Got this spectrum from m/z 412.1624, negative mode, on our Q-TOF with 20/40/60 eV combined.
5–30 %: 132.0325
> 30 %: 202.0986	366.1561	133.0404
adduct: [M+HCOO]-
neutral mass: 367.1644
formula: C19H21N5O3
fragments: 366.1561 C19H20N5O3-; 202.0986 C11H12N3O-; 133.0404 C7H5N2O-
neutral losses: CH2O2 (formic acid from the adduct) to 366.1561
smiles: COc1ccc(CNC(=O)N2CCN(c3nc4ccccc4o3)CC2)cn1
name: 4-(1,3-benzoxazol-2-yl)-N-[(6-methoxypyridin-3-yl)methyl]piperazine-1-carboxamide
